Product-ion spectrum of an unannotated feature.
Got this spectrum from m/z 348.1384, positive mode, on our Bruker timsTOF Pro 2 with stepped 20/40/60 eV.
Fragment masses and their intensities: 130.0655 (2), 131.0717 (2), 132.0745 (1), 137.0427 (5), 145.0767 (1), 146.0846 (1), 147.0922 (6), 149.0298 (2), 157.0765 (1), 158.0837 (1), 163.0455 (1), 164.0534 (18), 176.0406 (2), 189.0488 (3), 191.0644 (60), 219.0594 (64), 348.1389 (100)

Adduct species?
[M+H]+
Neutral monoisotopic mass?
347.1304
Formula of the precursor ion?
C17H22N3O3S+
Propose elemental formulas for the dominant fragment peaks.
219.0594 C11H11N2OS+; 191.0644 C10H11N2S+; 164.0534 C9H10NS+
What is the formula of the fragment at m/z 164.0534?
C9H10NS+
Product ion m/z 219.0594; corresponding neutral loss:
C6H11NO2
Chemical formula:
C17H21N3O3S
Double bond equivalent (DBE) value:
9
What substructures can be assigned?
carboxylic acid, amide, nitrile, thioether, pyridine, piperidine
Tentative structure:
Cc1nc(SCC(=O)N2CCC(C(=O)O)CC2)c(C#N)c(C)c1C
